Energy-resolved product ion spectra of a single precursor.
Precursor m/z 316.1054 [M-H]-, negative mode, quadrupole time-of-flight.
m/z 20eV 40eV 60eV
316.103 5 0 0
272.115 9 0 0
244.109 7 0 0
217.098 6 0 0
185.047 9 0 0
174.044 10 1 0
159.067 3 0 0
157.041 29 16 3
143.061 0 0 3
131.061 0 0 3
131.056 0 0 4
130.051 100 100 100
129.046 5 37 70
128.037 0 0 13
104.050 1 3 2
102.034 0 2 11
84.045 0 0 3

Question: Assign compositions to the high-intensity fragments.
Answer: 130.051 C5H8NO3-; 102.034 C7H4N-
Question: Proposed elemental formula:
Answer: C14H15N5O4
Question: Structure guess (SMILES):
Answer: C1CN(C(=O)Cc2ccc(-n3cnnn3)cc2)C(C(=O)O)CO1
